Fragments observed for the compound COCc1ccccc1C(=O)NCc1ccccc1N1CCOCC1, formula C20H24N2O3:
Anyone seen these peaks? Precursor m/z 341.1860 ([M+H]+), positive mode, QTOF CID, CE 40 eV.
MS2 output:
Intense (30-100%): 149.0606 [C9H9O2+] / 176.1079 [C11H14NO+]. Moderate (5-30%): 91.0555 [C7H7+] / 118.0659 [C8H8N+] / 119.0515 [C8H7O+] / 120.0817 [C8H10N+] / 146.0973 [C10H12N+] / 148.1129 [C10H14N+] / 164.1077 [C10H14NO+]. Faint (0-5%): 117.0581 [C8H7N+] / 131.0738 [C9H9N+] / 132.0813 [C9H10N+] / 133.0891 [C9H11N+] / 134.0973 [C9H12N+].
Collision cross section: 179.1
